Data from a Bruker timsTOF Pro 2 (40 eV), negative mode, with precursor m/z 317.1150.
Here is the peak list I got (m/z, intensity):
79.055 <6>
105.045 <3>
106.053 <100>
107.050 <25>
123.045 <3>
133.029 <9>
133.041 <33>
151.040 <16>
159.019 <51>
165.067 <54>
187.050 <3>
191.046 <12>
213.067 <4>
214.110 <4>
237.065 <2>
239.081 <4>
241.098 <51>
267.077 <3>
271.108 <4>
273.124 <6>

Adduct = [M-H]-
Formula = C16H18N2O5
Smiles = COC(=O)Nc1ccc(NC(=O)C2CC=CCC2C(=O)O)cc1
